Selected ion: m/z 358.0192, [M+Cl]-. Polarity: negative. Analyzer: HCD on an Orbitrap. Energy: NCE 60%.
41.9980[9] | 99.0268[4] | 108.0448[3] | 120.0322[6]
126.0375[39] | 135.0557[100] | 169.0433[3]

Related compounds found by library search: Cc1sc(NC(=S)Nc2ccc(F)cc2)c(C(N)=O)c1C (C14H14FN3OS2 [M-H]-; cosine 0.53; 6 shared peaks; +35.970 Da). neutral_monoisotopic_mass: 323.0495. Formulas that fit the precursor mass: C8H13ClF3N3O5 (+0.7 ppm), C14H14ClN3O2S (+0.8 ppm), C11H15ClFN3O3S (-2.7 ppm), C10H12F3N5S2 (+3.6 ppm), C11H12ClF6NO (-4.2 ppm); 44 CHNOPSFCl formulas within 5 ppm. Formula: C14H14ClN3O2S. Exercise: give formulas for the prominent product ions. 135.0557 C7H7N2O-, 41.9980 CNO-. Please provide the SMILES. Cc1sc(NC(=O)Nc2ccc(Cl)cc2)c(C(N)=O)c1C.
